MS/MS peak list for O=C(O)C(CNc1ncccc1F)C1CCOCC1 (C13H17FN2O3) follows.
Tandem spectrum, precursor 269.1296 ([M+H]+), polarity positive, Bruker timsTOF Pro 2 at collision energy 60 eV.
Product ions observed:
above 30% of base peak: 96.0246 [C5H3FN+]; 125.0514 [C6H6FN2+]
5-30%: 76.0182 [C5H2N+]; 78.0339 [C5H4N+]; 98.0400 [C5H5FN+]; 105.0447 [C6H5N2+]
below 5%: 67.0417 [C4H5N+]; 75.0108 [C5HN+]; 77.0385 [C6H5+]; 95.0493 [C6H7O+]; 123.0351 [C6H4FN2+]
